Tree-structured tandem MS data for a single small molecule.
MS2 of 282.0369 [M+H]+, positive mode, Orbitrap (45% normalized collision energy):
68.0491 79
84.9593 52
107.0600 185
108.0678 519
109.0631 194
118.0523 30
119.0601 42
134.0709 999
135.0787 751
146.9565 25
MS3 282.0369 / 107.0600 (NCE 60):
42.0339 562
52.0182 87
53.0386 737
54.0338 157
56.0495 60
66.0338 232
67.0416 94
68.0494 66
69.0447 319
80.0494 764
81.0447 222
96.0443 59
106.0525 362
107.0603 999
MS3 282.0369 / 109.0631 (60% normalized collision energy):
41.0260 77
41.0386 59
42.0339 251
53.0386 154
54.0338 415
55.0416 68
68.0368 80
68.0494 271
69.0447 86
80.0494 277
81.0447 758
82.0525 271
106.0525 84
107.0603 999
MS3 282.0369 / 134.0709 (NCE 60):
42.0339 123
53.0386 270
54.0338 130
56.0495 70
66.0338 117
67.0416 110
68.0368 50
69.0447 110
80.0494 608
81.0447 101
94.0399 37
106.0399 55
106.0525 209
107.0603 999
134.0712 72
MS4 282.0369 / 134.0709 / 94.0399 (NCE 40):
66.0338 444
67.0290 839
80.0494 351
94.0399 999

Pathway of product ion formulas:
C11H12N3O2S2+, minus C5H5NO2S2 gives C6H7N2+
C11H12N3O2S2+, minus C6H5O2S2 gives C5H7N3+
C11H12N3O2S2+, minus C4H4O2S2 gives C7H8N3+, minus C3H4 gives C4H4N3+
Formula: C11H11N3O2S2. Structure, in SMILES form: O=S(=O)(Nc1cnc(C2CC2)nc1)c1ccsc1.
